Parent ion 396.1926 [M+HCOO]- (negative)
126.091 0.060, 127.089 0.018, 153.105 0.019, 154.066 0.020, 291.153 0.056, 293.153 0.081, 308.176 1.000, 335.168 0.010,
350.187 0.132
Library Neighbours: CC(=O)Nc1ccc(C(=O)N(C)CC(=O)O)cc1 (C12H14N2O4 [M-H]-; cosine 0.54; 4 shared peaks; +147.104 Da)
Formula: C21H25N3O2
Fragments: 350.187 C21H24N3O2-, 308.176 C19H22N3O-, 291.153 C19H19N2O-, 126.091 C7H12NO-
Rdbe: 11
Smiles: CC(=O)N1CCC(C(=O)NC(C)c2ccc(-c3cccnc3)cc2)CC1
Instrument: Bruker timsTOF Pro 2
Collision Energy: 40 eV
Ccs: 209.1
